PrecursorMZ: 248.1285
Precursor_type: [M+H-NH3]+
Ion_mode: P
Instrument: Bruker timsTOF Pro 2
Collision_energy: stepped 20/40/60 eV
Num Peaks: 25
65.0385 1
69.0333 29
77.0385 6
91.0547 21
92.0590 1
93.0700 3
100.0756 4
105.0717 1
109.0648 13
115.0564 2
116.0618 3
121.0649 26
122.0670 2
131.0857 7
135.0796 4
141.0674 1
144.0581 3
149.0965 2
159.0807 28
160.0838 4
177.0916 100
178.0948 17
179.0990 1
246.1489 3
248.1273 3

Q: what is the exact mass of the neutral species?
264.1474
Deduce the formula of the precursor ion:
C14H18NO3+
For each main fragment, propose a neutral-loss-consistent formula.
177.0916 C11H13O2+; 159.0807 C11H11O+; 131.0857 C10H11+; 121.0649 C8H9O+; 109.0648 C7H9O+; 91.0547 C7H7+; 77.0385 C6H5+; 69.0333 C4H5O+
What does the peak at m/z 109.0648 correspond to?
C7H9O+
Single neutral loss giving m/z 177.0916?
C3H5NO
Diagnostic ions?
77.0385 = phenyl
Molecular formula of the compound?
C14H20N2O3
Total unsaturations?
6
What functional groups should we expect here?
amide; benzene ring
What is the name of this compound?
N-(carbamoylmethyl)-N-methyl-4-(3-methylphenoxy)butanamide
Can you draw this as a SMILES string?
N(C)(CC(N)=O)C(=O)CCCOc1cccc(C)c1
